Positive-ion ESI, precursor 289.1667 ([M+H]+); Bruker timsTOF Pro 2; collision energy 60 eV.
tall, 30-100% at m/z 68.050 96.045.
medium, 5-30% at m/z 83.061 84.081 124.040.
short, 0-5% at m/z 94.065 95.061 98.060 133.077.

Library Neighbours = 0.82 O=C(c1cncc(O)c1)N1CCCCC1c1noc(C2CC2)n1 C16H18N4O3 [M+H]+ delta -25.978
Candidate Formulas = C12H21FN4O3 (-1.2 ppm), C15H20N4O2 (+2.8 ppm), C13H25N2O3P (-3.0 ppm), C8H17FN10O (+8.1 ppm); 16 CHNOPSFCl formulas within 10 ppm
Formula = C15H20N4O2
Fragments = 96.045 C5H6NO+; 83.061 C4H7N2+; 68.050 C4H6N+
Rdbe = 8
Smiles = Cc1nc(C)c(C(=O)N2CCCCC2c2ccnn2C)o1
Name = 1-(2,4-dimethyl-1,3-oxazole-5-carbonyl)-2-(1-methyl-1H-pyrazol-5-yl)piperidine
